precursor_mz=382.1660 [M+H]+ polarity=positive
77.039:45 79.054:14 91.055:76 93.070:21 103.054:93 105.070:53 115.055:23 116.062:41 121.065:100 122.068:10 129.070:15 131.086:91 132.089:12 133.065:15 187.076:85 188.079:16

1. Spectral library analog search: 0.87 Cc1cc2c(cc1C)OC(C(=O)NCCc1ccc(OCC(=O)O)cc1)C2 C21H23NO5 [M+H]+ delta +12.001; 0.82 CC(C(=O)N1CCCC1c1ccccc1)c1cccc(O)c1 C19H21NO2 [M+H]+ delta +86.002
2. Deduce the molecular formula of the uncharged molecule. C22H23NO5
3. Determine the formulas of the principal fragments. 187.076 C12H11O2+; 131.086 C10H11+; 121.065 C8H9O+; 103.054 C8H7+; 91.055 C7H7+
4. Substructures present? carboxylic acid, amide, benzene ring, furan
5. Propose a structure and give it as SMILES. Cc1ccc(C)c2c(C)c(C(=O)NCCc3ccc(OCC(=O)O)cc3)oc12
6. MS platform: Bruker timsTOF Pro 2
7. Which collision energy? 60 eV
8. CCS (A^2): 187.1
